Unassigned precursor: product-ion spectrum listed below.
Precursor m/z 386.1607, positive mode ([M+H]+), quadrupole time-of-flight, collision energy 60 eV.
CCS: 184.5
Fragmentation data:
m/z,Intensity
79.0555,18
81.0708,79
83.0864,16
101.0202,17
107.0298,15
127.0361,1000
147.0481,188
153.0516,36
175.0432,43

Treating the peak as [M+H]+ leaves a neutral of 386.1607 - 1.0073 = 385.1534 Da.
88 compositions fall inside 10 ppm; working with C19H25F2NO3S (+2.9 ppm; RDBE 7).
Breaking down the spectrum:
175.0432 C7H11O3S+, loss of C12H15F2N
153.0516 C9H7F2+, loss of C10H19NO3S
147.0481 C6H11O2S+, loss of C13H15F2NO
127.0361 C7H5F2+, loss of C12H21NO3S
81.0708 C6H9+, loss of C13H17F2NO3S
Bond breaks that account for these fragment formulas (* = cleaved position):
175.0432 *C(=O)CC1CCCS(=O)(=O)C1
147.0481 *CC1CCCS(=O)(=O)C1
81.0708 *C1(*)CCCCC1
Annotation: O=C(CC1CCCS(=O)(=O)C1)NC1(c2ccc(F)cc2F)CCCCC1, C19H25F2NO3S
